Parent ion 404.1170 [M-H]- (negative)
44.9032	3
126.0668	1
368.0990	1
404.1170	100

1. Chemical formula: C23H20ClN3O2
2. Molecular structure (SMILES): O=C(NCC1(c2ccc(Cl)cc2)CC1)c1ccc(NC(=O)c2ccncc2)cc1
3. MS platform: Orbitrap ID-X
4. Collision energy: 20% (normalized)
